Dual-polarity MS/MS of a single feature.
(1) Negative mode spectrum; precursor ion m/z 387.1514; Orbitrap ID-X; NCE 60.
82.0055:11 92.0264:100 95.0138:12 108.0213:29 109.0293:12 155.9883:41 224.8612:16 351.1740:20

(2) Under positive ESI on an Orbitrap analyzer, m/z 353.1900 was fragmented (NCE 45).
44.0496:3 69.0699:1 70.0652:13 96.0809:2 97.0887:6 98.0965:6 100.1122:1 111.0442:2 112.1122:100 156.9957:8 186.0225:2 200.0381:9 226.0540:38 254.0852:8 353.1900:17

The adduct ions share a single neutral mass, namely 352.1820 from 387.1514 as [M+Cl]-; 352.1827 from 353.1900 as [M+H]+.
{"formula": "C18H28N2O3S", "fragments": "from the [M+Cl]- precursor, 351.1740 C18H27N2O3S-", "class": "Benzene and substituted derivatives / Benzenesulfonamides", "smiles": "CC1CCN(CCC2CCCN2S(=O)(=O)c2cccc(O)c2)CC1"}
